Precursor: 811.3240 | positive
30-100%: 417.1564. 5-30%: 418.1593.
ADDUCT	[2M+Na]+
NEUTRAL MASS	394.1675
FORMULA	C18H26N4O4S
INSTRUMENT	Bruker timsTOF Pro 2
COLLISION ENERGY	40 eV
CCS	260.9
